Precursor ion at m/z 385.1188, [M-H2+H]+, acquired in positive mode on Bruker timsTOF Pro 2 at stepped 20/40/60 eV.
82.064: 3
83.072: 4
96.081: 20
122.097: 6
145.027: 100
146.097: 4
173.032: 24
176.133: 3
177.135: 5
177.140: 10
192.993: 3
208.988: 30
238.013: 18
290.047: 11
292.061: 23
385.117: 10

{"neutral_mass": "386.1276", "formula": "C18H21F3N2O2S", "groups": "sulfonamide, benzene ring, piperidine, trifluoromethyl", "smiles": "Cc1ccc(C)n1C1CCN(S(=O)(=O)c2ccc(C(F)(F)F)cc2)CC1"}
